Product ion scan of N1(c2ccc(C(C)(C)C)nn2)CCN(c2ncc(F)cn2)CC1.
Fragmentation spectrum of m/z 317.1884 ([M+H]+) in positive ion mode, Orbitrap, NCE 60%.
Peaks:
178.134(100) C10H16N3+
163.110(82)
140.062(64) C6H7FN3+
148.087(29) C8H10N3+
166.077(16) C8H9FN3+
162.102(15) C9H12N3+
57.070(11) C4H9+
317.189(8) C16H22FN6+
122.071(8) C6H8N3+
302.165(7) C15H19FN6+
113.051(7)
301.158(7) C15H18FN6+
